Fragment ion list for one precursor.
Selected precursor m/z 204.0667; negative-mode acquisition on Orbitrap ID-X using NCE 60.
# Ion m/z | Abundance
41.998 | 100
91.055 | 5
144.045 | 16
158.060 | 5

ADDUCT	[M-H]-
NEUTRAL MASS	205.0739
FRAGMENTS	158.060 C10H8NO-, 144.045 C9H6NO-, 91.055 C7H7-, 41.998 CNO-
FORMULA	C11H11NO3
RDBE	7
SMILES	CC(C(=O)O)N1Cc2ccccc2C1=O
